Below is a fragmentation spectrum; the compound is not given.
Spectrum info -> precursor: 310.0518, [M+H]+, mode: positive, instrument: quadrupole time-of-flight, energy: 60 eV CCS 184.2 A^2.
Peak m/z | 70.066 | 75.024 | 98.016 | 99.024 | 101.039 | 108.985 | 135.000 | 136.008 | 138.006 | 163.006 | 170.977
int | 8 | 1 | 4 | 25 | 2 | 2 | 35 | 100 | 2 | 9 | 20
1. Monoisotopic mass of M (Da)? 309.0436
2. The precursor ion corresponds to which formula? C14H14Cl2N3O+
3. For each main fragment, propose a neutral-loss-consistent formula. 136.008 C8H5Cl+; 135.000 C8H4Cl+; 99.024 C8H3+
4. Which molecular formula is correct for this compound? C14H13Cl2N3O
5. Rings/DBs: 9
6. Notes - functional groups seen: primary amine, benzene ring, aryl chloride
7. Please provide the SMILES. NC1(c2noc(C=Cc3cc(Cl)ccc3Cl)n2)CCC1
